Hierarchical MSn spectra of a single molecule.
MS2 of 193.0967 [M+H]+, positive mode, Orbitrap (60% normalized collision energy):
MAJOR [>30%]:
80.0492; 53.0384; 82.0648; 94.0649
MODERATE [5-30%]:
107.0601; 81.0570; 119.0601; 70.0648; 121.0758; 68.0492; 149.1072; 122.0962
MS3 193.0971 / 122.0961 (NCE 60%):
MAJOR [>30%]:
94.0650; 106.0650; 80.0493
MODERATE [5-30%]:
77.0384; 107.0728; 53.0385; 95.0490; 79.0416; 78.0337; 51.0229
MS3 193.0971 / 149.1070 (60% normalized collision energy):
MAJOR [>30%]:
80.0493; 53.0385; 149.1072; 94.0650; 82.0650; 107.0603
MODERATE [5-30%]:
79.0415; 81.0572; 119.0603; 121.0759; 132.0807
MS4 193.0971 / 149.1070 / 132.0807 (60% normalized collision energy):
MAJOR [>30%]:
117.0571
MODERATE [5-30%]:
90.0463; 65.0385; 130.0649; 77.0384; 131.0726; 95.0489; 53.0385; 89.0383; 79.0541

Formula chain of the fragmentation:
C10H13N2O2+, minus CO2 gives C9H13N2+, minus H3N gives C9H10N+
1. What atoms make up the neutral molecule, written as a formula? C10H12N2O2
2. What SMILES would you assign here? O=C(O)c1ccncc1N1CCCC1
3. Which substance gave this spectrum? 3-(Pyrrolidin-1-yl)isonicotinic acid
